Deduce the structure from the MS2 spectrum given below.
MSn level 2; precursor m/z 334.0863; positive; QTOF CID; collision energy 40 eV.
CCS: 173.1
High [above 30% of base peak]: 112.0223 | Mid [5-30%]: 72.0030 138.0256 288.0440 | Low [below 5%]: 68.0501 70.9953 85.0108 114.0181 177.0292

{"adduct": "[M+H]+", "neutral_mass": "333.0783", "precursor_ion": "C15H16N3O4S+", "fragments": "288.0440 C13H10N3O3S+; 112.0223 C5H6NS+", "neutral_losses": "C2H6O (ethanol) to 288.0440", "formula": "C15H15N3O4S", "rdbe": "10", "groups": "ester; furan; thiazole; pyrimidine", "smiles": "s1cc(C)nc1Cn1cnc2oc(C)c(C(=O)OCC)c2c1=O", "name": "ethyl 6-methyl-3-[(4-methyl-1,3-thiazol-2-yl)methyl]-4-oxo-3H,4H-furo[2,3-d]pyrimidine-5-carboxylate"}
